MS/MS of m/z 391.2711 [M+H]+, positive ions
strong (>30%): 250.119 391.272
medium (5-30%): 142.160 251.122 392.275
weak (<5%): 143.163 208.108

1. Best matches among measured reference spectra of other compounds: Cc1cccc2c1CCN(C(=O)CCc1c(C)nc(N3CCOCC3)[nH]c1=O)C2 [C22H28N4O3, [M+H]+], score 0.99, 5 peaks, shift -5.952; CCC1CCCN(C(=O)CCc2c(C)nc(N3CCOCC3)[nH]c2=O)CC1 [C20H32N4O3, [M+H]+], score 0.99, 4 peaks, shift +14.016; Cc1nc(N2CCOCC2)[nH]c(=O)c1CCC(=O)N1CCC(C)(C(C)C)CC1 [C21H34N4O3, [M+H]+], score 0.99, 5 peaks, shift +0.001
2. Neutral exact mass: 390.2631
3. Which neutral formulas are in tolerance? C21H34N4O3 (+1.9 ppm), C20H38O7 (+5.3 ppm), C14H31FN10O2 (+5.8 ppm), C21H37ClF2N2 (+6.4 ppm), C18H35F5N2O (-8.0 ppm); 25 CHNOPSFCl formulas within 10 ppm
4. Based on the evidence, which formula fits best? C21H34N4O3
5. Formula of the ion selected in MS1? C21H35N4O3+
6. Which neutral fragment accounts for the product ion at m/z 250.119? C9H19N
7. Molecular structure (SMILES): C(=O)(CCc1c(C)nc(N2CCOCC2)[nH]c1=O)N1CCCC(C)(CCC)C1
8. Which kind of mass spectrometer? Bruker timsTOF Pro 2
9. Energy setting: 20 eV
10. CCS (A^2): 205.3
